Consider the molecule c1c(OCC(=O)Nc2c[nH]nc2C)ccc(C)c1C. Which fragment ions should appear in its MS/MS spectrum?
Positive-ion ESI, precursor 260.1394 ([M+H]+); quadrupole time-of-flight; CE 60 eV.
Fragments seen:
mid-size peaks, 5-30% at m/z 82.053 [C4H6N2+] 93.045 95.060 103.055 [C8H7+] 105.070 [C8H9+] 110.072 [C5H8N3+].
big peaks, >30% at m/z 69.045 [C3H5N2+] 70.052 77.038 [C6H5+] 79.054 [C6H7+] 81.045 [C4H5N2+] 91.055 [C7H7+] 96.056 [C4H6N3+] 97.063 107.049 [C7H7O+] 124.051 [C5H6N3O+].
